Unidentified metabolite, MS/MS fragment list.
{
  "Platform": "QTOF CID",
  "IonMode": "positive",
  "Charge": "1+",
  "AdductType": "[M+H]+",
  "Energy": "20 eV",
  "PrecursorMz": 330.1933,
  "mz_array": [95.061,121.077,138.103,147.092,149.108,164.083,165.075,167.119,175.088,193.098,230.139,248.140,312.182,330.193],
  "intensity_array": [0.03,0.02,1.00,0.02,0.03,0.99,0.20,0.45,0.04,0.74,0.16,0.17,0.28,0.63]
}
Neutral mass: 329.1852. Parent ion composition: C17H24N5O2+. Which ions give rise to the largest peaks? 193.098 C10H13N2O2+, 164.083 C8H10N3O+, 138.103 C7H12N3+. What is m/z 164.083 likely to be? C8H10N3O+. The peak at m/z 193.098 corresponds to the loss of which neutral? C7H11N3. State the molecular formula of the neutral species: C17H23N5O2. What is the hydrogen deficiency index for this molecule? 9. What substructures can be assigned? amide, pyrazole. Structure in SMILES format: c1nn(C)cc1C1OCCCC1C(=O)Nc1cc(C2CC2)n(C)n1. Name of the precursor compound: (2R,3R)-N-(5-cyclopropyl-1-methyl-1H-pyrazol-3-yl)-2-(1-methyl-1H-pyrazol-4-yl)oxane-3-carboxamide.
